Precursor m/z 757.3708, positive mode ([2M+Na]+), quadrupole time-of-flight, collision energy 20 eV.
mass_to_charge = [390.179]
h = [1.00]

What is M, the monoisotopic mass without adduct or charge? 367.1896. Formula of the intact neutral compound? C21H25N3O3. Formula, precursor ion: C42H50N6NaO6+.
